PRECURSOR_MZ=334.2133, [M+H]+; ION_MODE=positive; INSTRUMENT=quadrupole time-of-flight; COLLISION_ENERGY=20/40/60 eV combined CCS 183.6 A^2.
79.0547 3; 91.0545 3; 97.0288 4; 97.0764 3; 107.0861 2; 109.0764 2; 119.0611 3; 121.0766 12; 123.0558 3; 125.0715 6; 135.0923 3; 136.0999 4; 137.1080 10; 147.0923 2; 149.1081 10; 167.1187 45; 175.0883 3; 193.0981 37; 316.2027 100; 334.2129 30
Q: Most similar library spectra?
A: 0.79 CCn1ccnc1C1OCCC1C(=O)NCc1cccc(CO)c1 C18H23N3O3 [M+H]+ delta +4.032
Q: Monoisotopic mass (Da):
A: 333.2052
Q: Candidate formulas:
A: C18H27N3O3 (+2.3 ppm), C16H29F2N3S (+3.0 ppm), C15H28F5NO (-9.2 ppm); 18 CHNOPSFCl formulas within 10 ppm
Q: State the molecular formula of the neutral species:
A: C18H27N3O3
Q: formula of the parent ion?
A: C18H28N3O3+
Q: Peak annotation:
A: 316.2027 C18H26N3O2+, 193.0981 C10H13N2O2+, 167.1187 C9H15N2O+
Q: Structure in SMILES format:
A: CCn1ccnc1C1OCCC1C(=O)NCC1(C2(O)CCC2)CC1
